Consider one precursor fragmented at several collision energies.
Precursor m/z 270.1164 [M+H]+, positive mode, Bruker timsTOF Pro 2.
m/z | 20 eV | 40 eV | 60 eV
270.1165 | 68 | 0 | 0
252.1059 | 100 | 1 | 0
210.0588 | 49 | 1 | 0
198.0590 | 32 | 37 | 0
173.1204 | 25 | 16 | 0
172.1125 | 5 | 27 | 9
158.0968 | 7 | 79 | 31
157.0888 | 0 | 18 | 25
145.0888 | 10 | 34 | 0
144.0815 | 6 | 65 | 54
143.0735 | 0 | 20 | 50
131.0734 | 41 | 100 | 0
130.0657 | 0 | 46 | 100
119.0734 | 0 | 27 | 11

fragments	252.1059 C13H18NO2S+, 210.0588 C10H12NO2S+, 198.0590 C9H12NO2S+, 173.1204 C12H15N+, 172.1125 C12H14N+, 158.0968 C11H12N+, 157.0888 C11H11N+, 145.0888 C10H11N+
formula	C13H19NO3S
smiles	O=S(C)(=O)c1cc(NCC2(C)COC2)ccc1C
